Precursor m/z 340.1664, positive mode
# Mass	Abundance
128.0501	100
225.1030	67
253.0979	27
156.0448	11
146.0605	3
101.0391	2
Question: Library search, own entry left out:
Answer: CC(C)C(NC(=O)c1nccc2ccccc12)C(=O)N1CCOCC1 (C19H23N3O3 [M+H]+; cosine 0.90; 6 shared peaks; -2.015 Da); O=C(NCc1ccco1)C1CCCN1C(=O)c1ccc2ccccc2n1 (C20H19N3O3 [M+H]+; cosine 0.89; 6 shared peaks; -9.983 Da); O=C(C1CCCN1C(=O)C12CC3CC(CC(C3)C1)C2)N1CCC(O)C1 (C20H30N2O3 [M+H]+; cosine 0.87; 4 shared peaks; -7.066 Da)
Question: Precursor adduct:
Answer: [M+H]+
Question: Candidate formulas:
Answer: C13H27Cl2N5O (-0.4 ppm), C17H26NO4P (-2.4 ppm), C19H21N3O3 (+2.5 ppm), C17H18FN7 (-4.9 ppm), C24H21NO (-9.4 ppm); 44 CHNOPSFCl formulas within 10 ppm
Question: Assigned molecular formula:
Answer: C19H21N3O3
Question: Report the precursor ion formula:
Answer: C19H22N3O3+
Question: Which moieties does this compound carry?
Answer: amide; benzene ring; pyridine; morpholine; pyrrolidine
Question: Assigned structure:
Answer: C1CCN(C(=O)c2nccc3ccccc23)C1C(=O)N1CCOCC1
Question: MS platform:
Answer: Bruker timsTOF Pro 2
Question: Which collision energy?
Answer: stepped 20/40/60 eV
Question: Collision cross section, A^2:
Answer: 179.4
